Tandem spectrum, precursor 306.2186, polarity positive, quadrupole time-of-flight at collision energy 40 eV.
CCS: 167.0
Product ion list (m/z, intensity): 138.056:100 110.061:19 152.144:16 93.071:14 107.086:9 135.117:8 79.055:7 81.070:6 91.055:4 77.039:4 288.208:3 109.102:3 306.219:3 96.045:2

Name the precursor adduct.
[M+H]+
Give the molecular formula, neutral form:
C17H27N3O2
Which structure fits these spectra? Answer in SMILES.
Cc1cc(CCC(=O)N2CCCCC2C2(CN)CCC2)no1
